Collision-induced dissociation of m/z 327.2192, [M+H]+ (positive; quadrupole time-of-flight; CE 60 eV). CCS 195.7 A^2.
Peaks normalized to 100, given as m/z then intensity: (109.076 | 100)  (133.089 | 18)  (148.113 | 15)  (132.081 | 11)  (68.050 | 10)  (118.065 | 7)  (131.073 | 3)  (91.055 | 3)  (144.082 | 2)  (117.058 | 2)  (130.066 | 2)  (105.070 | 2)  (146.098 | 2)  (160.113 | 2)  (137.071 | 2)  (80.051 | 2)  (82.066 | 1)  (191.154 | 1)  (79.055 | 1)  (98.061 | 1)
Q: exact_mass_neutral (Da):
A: 326.2107
Q: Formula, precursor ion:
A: C19H27N4O+
Q: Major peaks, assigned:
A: 148.113 C10H14N+, 133.089 C9H11N+, 132.081 C9H10N+, 109.076 C6H9N2+, 68.050 C4H6N+
Q: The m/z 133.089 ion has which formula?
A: C9H11N+
Q: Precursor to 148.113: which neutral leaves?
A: C9H13N3O
Q: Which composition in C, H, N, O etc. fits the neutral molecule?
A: C19H26N4O
Q: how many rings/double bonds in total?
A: 9
Q: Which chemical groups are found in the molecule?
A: amide; aniline nitrogen; benzene ring; piperazine; pyrazole
Q: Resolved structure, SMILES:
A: Cc1cccc(N2CCN(C(=O)Cc3c(C)n[nH]c3C)CC2)c1C
